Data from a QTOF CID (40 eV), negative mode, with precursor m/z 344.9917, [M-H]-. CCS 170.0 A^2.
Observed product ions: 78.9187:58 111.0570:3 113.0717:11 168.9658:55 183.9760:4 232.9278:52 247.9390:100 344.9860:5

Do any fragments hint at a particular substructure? 78.9187 = bromide
Q: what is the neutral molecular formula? C12H15BrN2O3S
Anyone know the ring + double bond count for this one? 6
Please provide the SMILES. C=CCNC(=O)CNS(=O)(=O)c1ccc(Br)cc1C
